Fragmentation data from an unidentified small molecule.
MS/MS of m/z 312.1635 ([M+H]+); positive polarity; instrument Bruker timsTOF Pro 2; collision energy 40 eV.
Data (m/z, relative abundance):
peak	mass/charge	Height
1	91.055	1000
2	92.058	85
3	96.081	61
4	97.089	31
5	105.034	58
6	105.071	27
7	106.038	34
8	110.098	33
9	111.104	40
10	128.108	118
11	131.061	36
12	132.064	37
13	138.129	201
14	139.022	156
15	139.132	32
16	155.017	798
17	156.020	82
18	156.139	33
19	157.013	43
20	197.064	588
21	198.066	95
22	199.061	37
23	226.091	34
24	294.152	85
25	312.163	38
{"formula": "C16H25NO3S", "smiles": "Cc1ccc(S(=O)(=O)CCCN2CCC(C)C(O)C2)cc1", "name": "4-methyl-1-[3-(4-methylbenzenesulfonyl)propyl]piperidin-3-ol"}
